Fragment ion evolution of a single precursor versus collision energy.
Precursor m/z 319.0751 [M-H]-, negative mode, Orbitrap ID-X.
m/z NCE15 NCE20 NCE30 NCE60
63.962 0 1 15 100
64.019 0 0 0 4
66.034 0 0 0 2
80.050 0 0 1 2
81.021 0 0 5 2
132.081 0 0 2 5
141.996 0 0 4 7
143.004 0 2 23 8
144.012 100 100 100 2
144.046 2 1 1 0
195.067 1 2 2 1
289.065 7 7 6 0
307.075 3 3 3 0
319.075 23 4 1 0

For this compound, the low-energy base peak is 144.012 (C5H6NO2S-) and the high-energy base peak is 63.962 (O2S-).
FRAGMENTS: 144.012 C5H6NO2S-, 143.004 C5H5NO2S-, 63.962 O2S-
FORMULA: C15H16N2O4S
SMILES: Cn1cc(S(=O)(=O)N2CCCc3ccccc32)cc1C(=O)O
